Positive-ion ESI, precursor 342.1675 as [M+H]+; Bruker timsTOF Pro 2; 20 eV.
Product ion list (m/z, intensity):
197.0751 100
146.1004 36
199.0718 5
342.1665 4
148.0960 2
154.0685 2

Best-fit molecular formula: C16H27N3OS2. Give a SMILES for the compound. CCc1nc(CCNC(=O)N(C)C2CCC(SC)C2)sc1C.
